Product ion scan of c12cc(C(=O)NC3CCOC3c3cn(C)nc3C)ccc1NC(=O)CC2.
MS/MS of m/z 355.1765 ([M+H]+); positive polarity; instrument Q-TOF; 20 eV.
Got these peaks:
mz,intensity,formula
164.1192,40,C9H14N3+
174.0560,100,C10H8NO2+
259.1090,23,C14H15N2O3+
355.1783,25,C19H23N4O3+
